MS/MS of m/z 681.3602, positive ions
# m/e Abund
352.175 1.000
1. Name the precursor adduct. [2M+Na]+
2. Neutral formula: C17H23N5O2
3. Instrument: Bruker timsTOF Pro 2
4. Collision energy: 40 eV
5. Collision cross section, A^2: 261.5
